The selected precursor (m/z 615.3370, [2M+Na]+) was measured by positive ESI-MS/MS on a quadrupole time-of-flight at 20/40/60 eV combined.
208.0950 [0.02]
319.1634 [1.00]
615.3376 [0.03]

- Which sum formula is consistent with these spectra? C15H24N2O4
- Please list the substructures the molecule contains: carboxylic acid; amide; piperidine; pyrrolidine
- Predicted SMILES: CCCC(=O)N1CCCC1C(=O)N1CCCC(C(=O)O)C1
- What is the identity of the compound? 1-(1-butanoylpyrrolidine-2-carbonyl)piperidine-3-carboxylic acid
